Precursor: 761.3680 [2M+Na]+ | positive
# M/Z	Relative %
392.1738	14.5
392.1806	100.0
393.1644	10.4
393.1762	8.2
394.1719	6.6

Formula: C21H27N3OS
Instrument: Bruker timsTOF Pro 2
Collision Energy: 40 eV
